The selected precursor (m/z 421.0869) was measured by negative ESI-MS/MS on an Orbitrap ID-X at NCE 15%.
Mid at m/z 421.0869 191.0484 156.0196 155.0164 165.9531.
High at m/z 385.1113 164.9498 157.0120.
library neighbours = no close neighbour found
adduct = [M+Cl]-
formula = C19H16F2N4O3
rdbe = 13
groups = amide; benzene ring; pyridine; aryl fluoride
smiles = O=C(Cn1cc(-c2nc(C3CC3)no2)ccc1=O)NCc1ccc(F)cc1F
